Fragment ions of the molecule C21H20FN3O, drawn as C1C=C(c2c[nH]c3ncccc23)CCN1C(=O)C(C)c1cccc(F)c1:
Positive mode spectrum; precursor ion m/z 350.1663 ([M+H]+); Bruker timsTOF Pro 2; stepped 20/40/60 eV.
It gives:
82.065 [2] C5H8N+
103.055 [6] C8H7+
119.061 [4] C7H7N2+
123.061 [8] C8H8F+
131.061 [5]
145.077 [7]
155.063 [2]
156.069 [13] C10H8N2+
169.077 [5] C11H9N2+
171.092 [65]
183.092 [8] C12H11N2+
198.103 [8] C12H12N3+
199.110 [6] C14H15O+
350.167 [100] C21H21FN3O+
Collision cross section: 184.4
